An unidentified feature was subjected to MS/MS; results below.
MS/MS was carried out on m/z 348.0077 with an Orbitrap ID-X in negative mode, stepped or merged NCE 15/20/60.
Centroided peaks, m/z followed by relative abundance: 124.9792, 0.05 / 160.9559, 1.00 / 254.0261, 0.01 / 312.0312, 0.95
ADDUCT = [M+Cl]-
FORMULA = C13H13Cl2N3O2
SMILES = Cc1cc(NC(=O)COc2ccc(Cl)cc2Cl)n(C)n1
